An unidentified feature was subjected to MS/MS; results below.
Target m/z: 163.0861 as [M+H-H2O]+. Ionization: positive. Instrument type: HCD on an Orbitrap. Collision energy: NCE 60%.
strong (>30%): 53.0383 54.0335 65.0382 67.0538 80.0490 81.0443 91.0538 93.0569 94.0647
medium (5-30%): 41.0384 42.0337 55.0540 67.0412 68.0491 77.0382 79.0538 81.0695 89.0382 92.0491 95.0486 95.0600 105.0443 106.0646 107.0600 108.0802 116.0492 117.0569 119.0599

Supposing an [M+H-H2O]+ ion, M works out to 163.0861 + 17.0033 = 180.0894 Da.
5 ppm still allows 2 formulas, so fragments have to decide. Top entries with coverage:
C9H12N2O2 -2.7 ppm, 100%
Best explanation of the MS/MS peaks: C9H12N2O2 (-2.7 ppm, RDBE 5).
MS2 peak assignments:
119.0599 C7H7N2+, loss of C2H4O
107.0600 C6H7N2+, loss of C3H4O
105.0443 C6H5N2+, loss of C3H6O
93.0569 C6H7N+, loss of C3H4NO
92.0491 C6H6N+, loss of C3H5NO
81.0443 C4H5N2+, loss of C5H6O
67.0538 C5H7+, loss of C4H4N2O
53.0383 C4H5+, loss of C5H6N2O
41.0384 C3H5+, loss of C6H6N2O
Verdict: O=C(O)c1n[nH]c2c1CCCCC2 (formula C9H12N2O2).
Isomers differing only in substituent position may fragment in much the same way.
